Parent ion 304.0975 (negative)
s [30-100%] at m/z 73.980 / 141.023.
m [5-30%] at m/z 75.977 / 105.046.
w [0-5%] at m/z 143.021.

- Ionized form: [M-H]-
- Which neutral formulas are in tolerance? C17H17F2NS (-0.7 ppm), C14H16ClN5O (+1.4 ppm), C9H21FNO7P (+2.7 ppm), C14H18F3NOS (-4.4 ppm), C11H16FN3O6 (+8.1 ppm); 49 CHNOPSFCl formulas within 10 ppm
- Give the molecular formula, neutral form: C14H16ClN5O
- Assign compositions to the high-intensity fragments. 141.023 C6H6ClN2-; 105.046 C6H5N2-
- RDBE: 9
- Write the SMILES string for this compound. O=C(Nc1ccnn1CC1CC1)c1[nH]nc(C2CC2)c1Cl
- Instrument: Bruker timsTOF Pro 2
- CE: 40 eV
- CCS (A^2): 173.1
